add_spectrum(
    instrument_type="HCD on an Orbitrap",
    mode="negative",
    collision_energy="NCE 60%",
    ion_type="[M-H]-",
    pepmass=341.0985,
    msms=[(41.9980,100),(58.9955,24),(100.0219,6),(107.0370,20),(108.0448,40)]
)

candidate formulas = C17H23ClO3S (+0.4 ppm), C15H22N2O3S2 (-4.1 ppm), C13H16F2N6OS (-4.9 ppm); 41 CHNOPSFCl formulas within 5 ppm
formula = C15H22N2O3S2
diagnostic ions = 41.9980 = cyanate
smiles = CCOc1ccccc1NC(=O)NCC1(O)CSCCSC1
